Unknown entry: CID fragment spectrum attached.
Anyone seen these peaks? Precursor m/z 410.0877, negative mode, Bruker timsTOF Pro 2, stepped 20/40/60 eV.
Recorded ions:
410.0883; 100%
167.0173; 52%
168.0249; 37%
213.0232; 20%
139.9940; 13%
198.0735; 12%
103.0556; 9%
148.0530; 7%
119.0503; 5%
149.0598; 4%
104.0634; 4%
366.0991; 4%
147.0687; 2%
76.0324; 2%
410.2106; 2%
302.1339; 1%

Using [M-H]-, the arithmetic 410.0877 + 1.0073 gives 411.0950 Da for M.
198 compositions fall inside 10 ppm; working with C19H19F2NO5S (-0.5 ppm; RDBE 10).
MS2 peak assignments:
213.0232 C9H9O4S-, loss of C10H9F2NO
198.0735 C10H10F2NO-, loss of C9H8O4S
167.0173 C8H7O2S-, loss of C11H11F2NO3
149.0598 C9H9O2-, loss of C10H9F2NO3S
148.0530 C9H8O2-, loss of C10H10F2NO3S
139.9940 C6H4O2S-, loss of C13H14F2NO3
119.0503 C8H7O-, loss of C11H11F2NO4S
104.0634 C8H8-, loss of C11H10F2NO5S
103.0556 C8H7-, loss of C11H11F2NO5S
For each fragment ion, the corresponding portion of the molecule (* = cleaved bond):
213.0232 *S(=O)(=O)c1ccc(CCC(=O)O)cc1
198.0735 *N1CCCc2cc(OC(F)F)ccc21
167.0173 *CCc1ccc(S(*)(=O)=O)cc1
149.0598 *c1ccc(CCC(=O)O)cc1
Hit: 3-(4-{[6-(difluoromethoxy)-1,2,3,4-tetrahydroquinolin-1-yl]sulfonyl}phenyl)propanoic acid, C19H19F2NO5S, O=C(O)CCc1ccc(S(=O)(=O)N2CCCc3cc(OC(F)F)ccc32)cc1
